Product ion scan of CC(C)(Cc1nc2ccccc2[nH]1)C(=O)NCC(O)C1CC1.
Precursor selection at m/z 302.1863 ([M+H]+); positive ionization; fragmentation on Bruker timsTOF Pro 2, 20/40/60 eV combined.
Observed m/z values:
strong (>30%): 173.1080 201.1029 302.1869
medium (5-30%): 119.0607 131.0608 132.0687 157.0766 158.0843 284.1765
weak (<5%): 92.0498 145.0765
CCS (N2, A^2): 177.6
